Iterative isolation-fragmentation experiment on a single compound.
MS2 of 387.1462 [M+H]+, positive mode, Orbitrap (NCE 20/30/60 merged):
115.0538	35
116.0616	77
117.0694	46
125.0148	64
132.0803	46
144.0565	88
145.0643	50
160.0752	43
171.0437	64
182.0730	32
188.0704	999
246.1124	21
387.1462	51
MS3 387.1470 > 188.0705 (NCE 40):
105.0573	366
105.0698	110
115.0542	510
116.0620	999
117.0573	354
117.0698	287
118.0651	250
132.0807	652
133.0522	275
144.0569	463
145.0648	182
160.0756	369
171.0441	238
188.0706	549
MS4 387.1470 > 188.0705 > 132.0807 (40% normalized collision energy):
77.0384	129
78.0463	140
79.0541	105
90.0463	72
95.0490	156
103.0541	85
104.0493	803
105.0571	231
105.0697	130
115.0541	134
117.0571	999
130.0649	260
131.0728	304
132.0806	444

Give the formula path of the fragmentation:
C21H24ClN2O3+ -(C10H14ClNO)-> C11H10NO2+ -(C2O2)-> C9H10N+
{"formula": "C21H23ClN2O3", "smiles": "O=C1CCCc2cc(C(=O)N(CCCO)Cc3cccc(Cl)c3)ccc2N1"}
